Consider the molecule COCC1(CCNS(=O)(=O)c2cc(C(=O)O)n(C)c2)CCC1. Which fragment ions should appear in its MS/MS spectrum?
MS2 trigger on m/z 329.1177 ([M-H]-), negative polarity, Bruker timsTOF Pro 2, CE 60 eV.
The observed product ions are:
<peaks>
pic 159.0234 / 999
pic 141.9964 / 731
pic 78.0338 / 490
pic 144.0129 / 453
pic 80.0497 / 379
pic 77.9647 / 308
pic 94.0291 / 148
pic 63.9617 / 123
</peaks>
CCS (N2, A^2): 176.9
